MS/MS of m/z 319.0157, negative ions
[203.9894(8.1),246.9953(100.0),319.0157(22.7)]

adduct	[M-H]-
formula	C11H13ClN2O5S
fragments	246.9953 C8H8ClN2O3S-; 203.9894 C7H7ClNO2S-
rdbe	6
smiles	CN(CCC(=O)O)S(=O)(=O)c1cc(Cl)cc(C(N)=O)c1
instrument	Bruker timsTOF Pro 2
collision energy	20 eV
ccs	162.1
